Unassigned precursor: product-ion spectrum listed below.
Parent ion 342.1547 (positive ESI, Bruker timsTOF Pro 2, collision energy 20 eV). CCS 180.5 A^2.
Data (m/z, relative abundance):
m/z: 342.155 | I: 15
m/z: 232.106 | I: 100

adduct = [M+H]+
fragments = 232.106 C10H13F3N3+
formula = C15H18F3N5O
smiles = c1c(C2CCCN(Cc3nnc(C4CC4)o3)C2)n[nH]c1C(F)(F)F
name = 1-[(5-cyclopropyl-1,3,4-oxadiazol-2-yl)methyl]-3-[5-(trifluoromethyl)-1H-pyrazol-3-yl]piperidine
